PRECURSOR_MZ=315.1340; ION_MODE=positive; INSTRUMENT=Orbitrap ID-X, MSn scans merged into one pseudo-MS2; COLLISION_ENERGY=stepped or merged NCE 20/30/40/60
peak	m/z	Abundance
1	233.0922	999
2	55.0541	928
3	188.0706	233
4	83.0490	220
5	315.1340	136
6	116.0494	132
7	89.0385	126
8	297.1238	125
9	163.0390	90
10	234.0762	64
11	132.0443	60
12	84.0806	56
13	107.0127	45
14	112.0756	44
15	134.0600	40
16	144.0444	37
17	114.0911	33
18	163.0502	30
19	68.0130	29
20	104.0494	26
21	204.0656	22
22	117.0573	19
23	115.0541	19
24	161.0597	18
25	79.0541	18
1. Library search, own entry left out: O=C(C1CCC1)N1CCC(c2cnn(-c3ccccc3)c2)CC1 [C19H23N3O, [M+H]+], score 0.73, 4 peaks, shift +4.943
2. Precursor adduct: [M+H]+
3. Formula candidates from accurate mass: C17H18N2O4 (+0.2 ppm), C15H20F2N2OS (+0.9 ppm), C14H22ClF3O2 (+2.2 ppm), C20H17F3 (-4.8 ppm); 24 CHNOPSFCl formulas within 5 ppm
4. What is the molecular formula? C17H18N2O4
5. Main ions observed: 233.0922 C12H13N2O3+, 188.0706 C11H10NO2+, 116.0494 C8H6N+, 83.0490 C5H7O+, 55.0541 C4H7+
6. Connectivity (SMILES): C1(C(=O)NCc2cc(-c3ccc4c(c3)OCCO4)on2)CCC1
